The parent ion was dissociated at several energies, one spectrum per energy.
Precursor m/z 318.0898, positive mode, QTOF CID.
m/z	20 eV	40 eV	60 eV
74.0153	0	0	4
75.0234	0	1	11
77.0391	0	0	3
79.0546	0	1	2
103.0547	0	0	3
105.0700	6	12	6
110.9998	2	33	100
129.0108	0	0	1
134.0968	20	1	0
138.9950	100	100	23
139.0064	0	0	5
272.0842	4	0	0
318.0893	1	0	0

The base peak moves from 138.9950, C7H4ClO+, at the lowest energy to 110.9998, C6H4Cl+, at the highest.
Adduct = [M+H]+
Fragments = 138.9950 C7H4ClO+; 134.0968 C9H12N+; 110.9998 C6H4Cl+; 105.0700 C8H9+; 75.0234 C6H3+
Formula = C17H16ClNO3
Smiles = c1ccc(CCN(CC(=O)O)C(=O)c2ccc(Cl)cc2)cc1
